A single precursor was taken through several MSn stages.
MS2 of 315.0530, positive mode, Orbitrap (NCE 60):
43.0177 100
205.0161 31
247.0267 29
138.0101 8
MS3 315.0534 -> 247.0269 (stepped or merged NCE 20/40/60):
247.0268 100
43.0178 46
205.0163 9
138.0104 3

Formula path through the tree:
C16H12ClN2O3+ -(C4H4O)-> C12H8ClN2O2+
1. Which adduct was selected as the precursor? [M+H]+
2. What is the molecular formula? C16H11ClN2O3
3. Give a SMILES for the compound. CC(=O)c1nn(-c2ccc(Cl)cc2)cc1C(=O)c1ccco1
